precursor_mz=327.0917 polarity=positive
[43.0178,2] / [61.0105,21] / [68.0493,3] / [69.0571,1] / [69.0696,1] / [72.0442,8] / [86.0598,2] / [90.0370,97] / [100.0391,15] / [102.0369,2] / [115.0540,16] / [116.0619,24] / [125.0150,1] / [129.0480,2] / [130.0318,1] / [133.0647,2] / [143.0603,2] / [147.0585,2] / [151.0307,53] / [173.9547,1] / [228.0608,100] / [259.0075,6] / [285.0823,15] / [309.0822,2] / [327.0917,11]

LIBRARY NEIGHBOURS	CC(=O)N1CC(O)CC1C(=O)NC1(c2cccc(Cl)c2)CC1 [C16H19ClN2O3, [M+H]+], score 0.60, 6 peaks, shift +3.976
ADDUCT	[M+H]+
CANDIDATE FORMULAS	C11H17F2N2O5P (+0.3 ppm), C16H14N4O2S (+2.1 ppm), C11H9F3N8O (-2.2 ppm), C7H18Cl2F2N6O2 (+2.4 ppm), C15H19ClN2O2S (-3.5 ppm); 38 CHNOPSFCl formulas within 5 ppm
FORMULA	C15H19ClN2O2S
FRAGMENTS	228.0608 C11H15ClNS+; 151.0307 C9H8Cl+; 116.0619 C9H8+; 90.0370 C3H8NS+; 61.0105 C2H5S+
SMILES	CC(=O)NCC(=O)N1CCSC(c2ccccc2Cl)CC1
INSTRUMENT	Orbitrap ID-X
COLLISION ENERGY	NCE 20/30/60 merged
